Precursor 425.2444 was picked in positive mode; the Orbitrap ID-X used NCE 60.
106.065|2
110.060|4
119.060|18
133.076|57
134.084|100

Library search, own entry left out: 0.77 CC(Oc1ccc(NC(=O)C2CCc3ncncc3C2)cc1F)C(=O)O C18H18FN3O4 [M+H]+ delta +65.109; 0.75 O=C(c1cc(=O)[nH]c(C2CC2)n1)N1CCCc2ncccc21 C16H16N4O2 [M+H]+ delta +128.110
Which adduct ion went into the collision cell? [M+H]+
Suggest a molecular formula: C26H28N6
Formula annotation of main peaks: 134.084 C8H10N2+; 133.076 C8H9N2+; 119.060 C7H7N2+
Identify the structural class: Pyridines and derivatives / 2-pyridylmethylamines
Any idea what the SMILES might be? c1ccc(CN(CCN(Cc2ccccn2)Cc2ccccn2)Cc2ccccn2)nc1
Putative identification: TPEN
